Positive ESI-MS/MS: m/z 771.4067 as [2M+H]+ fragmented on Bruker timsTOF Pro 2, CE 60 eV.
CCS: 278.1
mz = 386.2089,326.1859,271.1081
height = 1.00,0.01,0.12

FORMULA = C21H27N3O4
FRAGMENTS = 386.2089 C21H28N3O4+, 271.1081 C15H15N2O3+
SMILES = Cc1nn(-c2ccc(C(=O)NC(C)C3CCCO3)cc2)c(C)c1CCC(=O)O
NAME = 3-[3,5-dimethyl-1-(4-{[1-(oxolan-2-yl)ethyl]carbamoyl}phenyl)-1H-pyrazol-4-yl]propanoic acid
